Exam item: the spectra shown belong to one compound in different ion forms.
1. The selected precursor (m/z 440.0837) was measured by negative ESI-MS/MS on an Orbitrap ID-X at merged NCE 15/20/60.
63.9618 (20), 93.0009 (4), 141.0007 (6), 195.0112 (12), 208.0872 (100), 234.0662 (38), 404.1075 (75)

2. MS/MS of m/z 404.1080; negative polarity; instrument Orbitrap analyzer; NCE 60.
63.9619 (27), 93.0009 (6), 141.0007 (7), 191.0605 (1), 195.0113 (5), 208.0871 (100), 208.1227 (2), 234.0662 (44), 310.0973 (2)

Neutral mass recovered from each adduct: 405.1143 from 440.0837 as [M+Cl]-, 405.1153 from 404.1080 as [M-H]-.
{"formula": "C22H19N3O3S", "fragments": "from the [M-H]- precursor, 234.0662 C14H8N3O-; 208.0871 C13H10N3-; 195.0113 C9H7O3S-; 93.0009 C2H5O2S-; 63.9619 O2S-", "smiles": "c1ccc2nc(-c3ccccc3NC(=O)c3ccccc3S(=O)(=O)CC)[nH]c2c1"}
